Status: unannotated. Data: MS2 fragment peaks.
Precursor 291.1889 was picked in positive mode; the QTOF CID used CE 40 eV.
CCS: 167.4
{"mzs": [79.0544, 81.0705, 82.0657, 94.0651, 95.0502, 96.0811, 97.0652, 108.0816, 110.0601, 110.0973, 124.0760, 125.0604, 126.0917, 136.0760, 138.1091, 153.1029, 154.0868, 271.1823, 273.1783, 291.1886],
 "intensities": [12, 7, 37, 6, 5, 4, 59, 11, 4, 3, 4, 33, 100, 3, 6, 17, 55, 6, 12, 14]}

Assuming [M+H]+, subtracting the adduct gives 291.1889 - 1.0073 = 290.1816 Da for the neutral.
Formula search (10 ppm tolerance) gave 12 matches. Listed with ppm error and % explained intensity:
C9H22N8O3 +0.5 ppm, 98%
C14H24F2N2O2 +3.6 ppm, 99%
C14H27FN2OS -4.1 ppm, 73%
C17H23FN2O +7.5 ppm, 76%
C13H26N2O5 -8.8 ppm, 55%
Equal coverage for C14H24F2N2O2 and C9H22N8O3 in the MS/MS; the formula we report is C14H24F2N2O2 (+3.6 ppm, RDBE 3).
Assign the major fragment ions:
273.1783 C14H23F2N2O+, loss of water (H2O)
271.1823 C14H24FN2O2+, loss of hydrogen fluoride (FH)
154.0868 C8H12NO2+, loss of C6H13F2N
126.0917 C7H12NO+, loss of C7H13F2NO
125.0604 C7H9O2+, loss of C7H16F2N2
97.0652 C6H9O+, loss of C8H16F2N2O
82.0657 C5H8N+, loss of C9H17F2NO2
81.0705 C6H9+, loss of C8H16F2N2O2
79.0544 C6H7+, loss of C8H18F2N2O2
Q: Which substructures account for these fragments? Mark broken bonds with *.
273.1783 *CCC1CNCC1(C*)C(=O)NCC(C)(C)C(C)(F)F
154.0868 *C(=O)C12CNCC1CCOC2
126.0917 *C12CNCC1CCOC2
Match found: C14H24F2N2O2 / CC(F)(F)C(C)(C)CNC(=O)C12CNCC1CCOC2
